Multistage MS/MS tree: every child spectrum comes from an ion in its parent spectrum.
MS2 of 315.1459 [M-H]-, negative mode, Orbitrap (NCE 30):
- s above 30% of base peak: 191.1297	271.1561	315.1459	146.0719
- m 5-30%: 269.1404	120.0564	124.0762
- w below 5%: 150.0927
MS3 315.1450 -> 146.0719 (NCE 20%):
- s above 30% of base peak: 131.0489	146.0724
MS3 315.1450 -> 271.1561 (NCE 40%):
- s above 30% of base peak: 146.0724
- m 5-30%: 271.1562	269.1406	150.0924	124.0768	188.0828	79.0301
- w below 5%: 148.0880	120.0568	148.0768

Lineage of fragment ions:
C16H19N4O3- -(C8H11NO3)-> C8H8N3-
C16H19N4O3- -(CO2)-> C15H19N4O-
1. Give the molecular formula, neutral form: C16H20N4O3
2. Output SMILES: Cc1nn(C)c2ncc(C(=O)N3CCCC(CC(=O)O)C3)cc12
3. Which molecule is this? 2-(1-{1,3-dimethyl-1H-pyrazolo[3,4-b]pyridine-5-carbonyl}piperidin-3-yl)acetic acid
